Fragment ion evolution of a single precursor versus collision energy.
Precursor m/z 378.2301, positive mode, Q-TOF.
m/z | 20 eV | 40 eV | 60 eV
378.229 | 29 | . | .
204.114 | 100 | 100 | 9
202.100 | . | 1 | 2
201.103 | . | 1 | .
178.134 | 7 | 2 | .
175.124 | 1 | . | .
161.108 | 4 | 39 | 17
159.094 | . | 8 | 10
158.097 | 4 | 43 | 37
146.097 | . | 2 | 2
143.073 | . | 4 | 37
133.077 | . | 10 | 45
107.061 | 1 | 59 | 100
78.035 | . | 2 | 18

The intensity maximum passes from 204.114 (C11H14N3O+) at low energy to 107.061 (C6H7N2+) at high energy.
- How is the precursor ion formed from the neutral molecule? [M+H]+
- Propose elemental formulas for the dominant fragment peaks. 204.114 C11H14N3O+; 161.108 C10H13N2+; 158.097 C11H12N+; 143.073 C10H9N+; 133.077 C8H9N2+; 107.061 C6H7N2+; 78.035 C5H4N+
- What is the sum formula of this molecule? C22H27N5O
- Proposed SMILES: C1CC(NC(=O)NCCc2c[nH]c3cccc(C)c23)CCN1c1ccccn1
